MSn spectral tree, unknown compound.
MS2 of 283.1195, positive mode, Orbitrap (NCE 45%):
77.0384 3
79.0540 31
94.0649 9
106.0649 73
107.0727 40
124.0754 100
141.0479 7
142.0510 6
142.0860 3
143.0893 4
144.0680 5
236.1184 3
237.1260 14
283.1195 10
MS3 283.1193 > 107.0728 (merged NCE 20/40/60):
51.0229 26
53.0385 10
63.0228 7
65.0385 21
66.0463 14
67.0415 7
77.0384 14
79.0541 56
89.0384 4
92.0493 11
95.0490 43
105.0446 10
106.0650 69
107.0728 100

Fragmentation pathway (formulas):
C15H15N4O2+ -(C8H6N3O2)-> C7H9N+
Question: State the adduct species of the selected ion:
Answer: [M+H]+
Question: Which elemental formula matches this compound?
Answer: C15H14N4O2
Question: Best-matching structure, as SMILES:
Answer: Cc1cccc(Cn2nc(C)c3c([N+](=O)[O-])cccc32)n1
